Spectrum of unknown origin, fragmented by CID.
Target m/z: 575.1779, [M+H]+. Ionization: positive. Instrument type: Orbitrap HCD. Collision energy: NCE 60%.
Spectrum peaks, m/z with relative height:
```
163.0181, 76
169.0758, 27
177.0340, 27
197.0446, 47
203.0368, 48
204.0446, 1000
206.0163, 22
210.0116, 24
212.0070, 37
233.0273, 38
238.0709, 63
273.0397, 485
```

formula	C27H26ClF3N6O3
groups	ester, primary amine, aniline nitrogen, benzene ring, pyrazole, pyrimidine, trifluoromethyl
name	Telotristat ethyl
smiles	CCOC(=O)C(N)Cc1ccc(-c2cc(OC(c3ccc(Cl)cc3-n3ccc(C)n3)C(F)(F)F)nc(N)n2)cc1
